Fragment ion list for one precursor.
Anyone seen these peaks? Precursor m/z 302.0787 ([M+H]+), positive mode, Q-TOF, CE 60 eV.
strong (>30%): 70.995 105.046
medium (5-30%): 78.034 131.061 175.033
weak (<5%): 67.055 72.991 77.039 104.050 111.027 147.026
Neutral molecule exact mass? 301.0707. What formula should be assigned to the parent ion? C15H16N3S2+. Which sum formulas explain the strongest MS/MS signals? 175.033 C9H7N2S+; 111.027 C6H7S+; 78.034 C5H4N+. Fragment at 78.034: C5H4N+. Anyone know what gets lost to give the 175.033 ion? C6H9NS. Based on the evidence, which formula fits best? C15H15N3S2. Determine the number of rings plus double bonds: 10. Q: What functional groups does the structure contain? secondary amine, pyridine, thiophene, thiazole. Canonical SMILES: n1ccccc1-c1nc(CNCCc2cccs2)cs1.
